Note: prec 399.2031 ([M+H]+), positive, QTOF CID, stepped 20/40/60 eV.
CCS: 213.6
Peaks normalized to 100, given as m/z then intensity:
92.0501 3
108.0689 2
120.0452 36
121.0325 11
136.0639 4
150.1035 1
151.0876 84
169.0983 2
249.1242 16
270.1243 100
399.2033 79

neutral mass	398.1954
precursor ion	C21H27N4O4+
fragments	270.1243 C15H16N3O2+; 151.0876 C8H11N2O+; 120.0452 C7H6NO+
formula	C21H26N4O4
rdbe	11
groups	carboxylic acid; amide; benzene ring; piperidine; pyrazole
smiles	CC(C)(C)c1cc(C(=O)Nc2ccc(C(=O)N3CCC(C(=O)O)CC3)cc2)[nH]n1
